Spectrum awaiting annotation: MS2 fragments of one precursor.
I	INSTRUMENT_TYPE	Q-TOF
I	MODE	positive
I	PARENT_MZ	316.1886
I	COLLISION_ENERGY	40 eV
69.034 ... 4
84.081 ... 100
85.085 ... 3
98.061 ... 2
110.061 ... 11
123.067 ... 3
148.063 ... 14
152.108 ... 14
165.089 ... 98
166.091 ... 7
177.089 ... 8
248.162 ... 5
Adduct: [M+H]+
Formula: C15H21N7O
Smiles: O=C(C1CC1)N1CCC(Nc2nc(N)c3cnn(C)c3n2)CC1
Name: N6-(1-cyclopropanecarbonylpiperidin-4-yl)-1-methyl-1H-pyrazolo[3,4-d]pyrimidine-4,6-diamine
